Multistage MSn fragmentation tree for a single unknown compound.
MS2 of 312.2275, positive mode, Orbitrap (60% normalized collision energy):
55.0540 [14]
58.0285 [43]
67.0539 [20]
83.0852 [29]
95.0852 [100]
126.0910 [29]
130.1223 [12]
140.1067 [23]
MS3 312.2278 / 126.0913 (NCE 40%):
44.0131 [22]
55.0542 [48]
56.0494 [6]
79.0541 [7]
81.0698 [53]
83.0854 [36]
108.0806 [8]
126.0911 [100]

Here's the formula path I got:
C16H30N3O3+, minus C9H18N2O2 gives C7H12NO+
Adduct	[M+H]+
Formula	C16H29N3O3
Smiles	CNC(=O)C1CCC(NC(=O)NC2CCCCC2CO)CC1
